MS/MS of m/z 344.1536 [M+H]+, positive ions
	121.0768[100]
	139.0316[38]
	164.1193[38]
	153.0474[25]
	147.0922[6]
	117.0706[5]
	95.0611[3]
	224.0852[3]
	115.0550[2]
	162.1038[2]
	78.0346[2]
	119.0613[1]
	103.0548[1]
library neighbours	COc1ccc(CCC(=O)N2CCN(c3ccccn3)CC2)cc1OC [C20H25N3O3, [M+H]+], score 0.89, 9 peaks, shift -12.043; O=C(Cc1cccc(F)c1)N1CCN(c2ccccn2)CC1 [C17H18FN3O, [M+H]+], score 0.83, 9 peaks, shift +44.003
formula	C19H22ClN3O
precursor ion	C19H23ClN3O+
fragments	153.0474 C9H10Cl+, 147.0922 C9H11N2+, 139.0316 C8H8Cl+, 121.0768 C7H9N2+, 117.0706 C9H9+, 95.0611 C5H7N2+
smiles	Cc1ccc(CCC(=O)N2CCN(c3ccccn3)CC2)cc1Cl
name	3-(3-chloro-4-methylphenyl)-1-[4-(pyridin-2-yl)piperazin-1-yl]propan-1-one
instrument	Bruker timsTOF Pro 2
collision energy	40 eV
